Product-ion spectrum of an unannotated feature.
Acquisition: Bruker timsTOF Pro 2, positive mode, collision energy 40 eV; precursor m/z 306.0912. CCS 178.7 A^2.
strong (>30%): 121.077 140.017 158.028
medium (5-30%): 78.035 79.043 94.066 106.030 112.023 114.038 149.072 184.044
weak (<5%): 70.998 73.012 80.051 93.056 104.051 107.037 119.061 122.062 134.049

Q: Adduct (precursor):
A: [M+H]+
Q: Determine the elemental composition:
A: C14H15N3O3S
Q: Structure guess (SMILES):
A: Cc1nc(C)c(C(=O)OCCNC(=O)c2ccncc2)s1
Q: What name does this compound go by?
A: 2-[(pyridin-4-yl)formamido]ethyl 2,4-dimethyl-1,3-thiazole-5-carboxylate
